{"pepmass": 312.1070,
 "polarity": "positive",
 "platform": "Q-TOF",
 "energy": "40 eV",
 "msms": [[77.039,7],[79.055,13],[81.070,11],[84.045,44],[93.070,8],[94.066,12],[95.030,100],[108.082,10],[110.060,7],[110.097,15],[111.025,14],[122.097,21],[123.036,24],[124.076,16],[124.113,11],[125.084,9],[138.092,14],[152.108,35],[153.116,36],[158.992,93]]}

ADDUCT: [M+H-H2O]+
FORMULA: C15H20FNO4S
GROUPS: alcohol, sulfonamide, benzene ring, morpholine, aryl fluoride
SMILES: N1(S(=O)(=O)c2ccccc2F)CCOCC1C1CCCC1O
